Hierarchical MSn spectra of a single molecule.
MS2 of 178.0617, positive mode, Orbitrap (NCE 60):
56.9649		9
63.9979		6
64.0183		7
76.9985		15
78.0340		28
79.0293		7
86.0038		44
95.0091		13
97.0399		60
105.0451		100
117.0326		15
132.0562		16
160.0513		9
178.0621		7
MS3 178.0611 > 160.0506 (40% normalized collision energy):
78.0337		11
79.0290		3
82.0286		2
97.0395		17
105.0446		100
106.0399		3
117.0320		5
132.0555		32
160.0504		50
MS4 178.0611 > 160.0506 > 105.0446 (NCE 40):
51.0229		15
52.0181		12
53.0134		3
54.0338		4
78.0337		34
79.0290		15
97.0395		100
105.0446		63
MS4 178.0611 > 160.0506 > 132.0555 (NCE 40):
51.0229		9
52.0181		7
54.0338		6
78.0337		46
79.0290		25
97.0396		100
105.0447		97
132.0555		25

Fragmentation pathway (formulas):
C8H8N3O2+ -(H2O)-> C8H6N3O+ -(C2HNO)-> C6H5N2+
C8H8N3O2+ -(H2O)-> C8H6N3O+ -(CO)-> C7H6N3+
- Which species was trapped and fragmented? [M+H]+
- what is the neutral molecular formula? C8H7N3O2
- SMILES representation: Cc1nn2cccnc2c1C(=O)O
